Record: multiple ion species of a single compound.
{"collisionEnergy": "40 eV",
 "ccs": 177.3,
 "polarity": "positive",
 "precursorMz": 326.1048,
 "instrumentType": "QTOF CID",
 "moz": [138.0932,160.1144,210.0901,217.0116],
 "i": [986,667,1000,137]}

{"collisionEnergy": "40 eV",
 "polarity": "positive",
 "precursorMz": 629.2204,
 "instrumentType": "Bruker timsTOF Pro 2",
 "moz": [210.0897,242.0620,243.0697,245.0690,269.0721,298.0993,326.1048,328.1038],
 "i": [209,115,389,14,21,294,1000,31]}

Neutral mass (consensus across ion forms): 303.1156 from 326.1048 as [M+Na]+; 303.1156 from 629.2204 as [2M+Na]+
Formula: C14H17N5OS
Fragments: from the [M+Na]+ precursor, 210.0901 C12H13NNaO+
Smiles: Cc1ccc(N2CCCC(Sc3nnnn3C)C2=O)cc1
